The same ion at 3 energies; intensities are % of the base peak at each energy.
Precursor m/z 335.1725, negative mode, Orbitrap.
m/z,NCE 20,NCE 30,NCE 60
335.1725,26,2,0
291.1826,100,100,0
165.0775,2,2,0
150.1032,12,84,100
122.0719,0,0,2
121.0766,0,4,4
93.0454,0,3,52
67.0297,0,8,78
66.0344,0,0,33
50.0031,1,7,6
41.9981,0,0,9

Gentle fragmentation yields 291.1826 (C15H23N4O2-) as the main ion, while stronger fragmentation makes 150.1032 (C8H12N3-) the main ion.
Precursor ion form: [M-H]-. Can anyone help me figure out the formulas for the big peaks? 291.1826 C15H23N4O2-, 150.1032 C8H12N3-, 93.0454 C5H5N2-, 67.0297 C3H3N2-, 66.0344 C4H4N-. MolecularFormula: C16H24N4O4. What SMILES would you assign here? CC1CN(C(=O)N2CCC(n3ccc(C(=O)O)n3)CC2)CC(C)O1.
